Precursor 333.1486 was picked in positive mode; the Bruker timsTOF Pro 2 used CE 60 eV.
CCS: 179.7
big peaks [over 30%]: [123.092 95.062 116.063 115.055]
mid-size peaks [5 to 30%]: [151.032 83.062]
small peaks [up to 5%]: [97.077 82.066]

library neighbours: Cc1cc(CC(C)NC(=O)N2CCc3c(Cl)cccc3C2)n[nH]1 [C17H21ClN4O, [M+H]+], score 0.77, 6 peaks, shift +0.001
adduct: [M+H]+
formula: C17H21ClN4O
precursor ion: C17H22ClN4O+
groups: urea; benzene ring; pyrazole; aryl chloride
smiles: c1ccc(Cl)c2c1C(NC(=O)NC(C)Cc1cc(C)[nH]n1)CC2
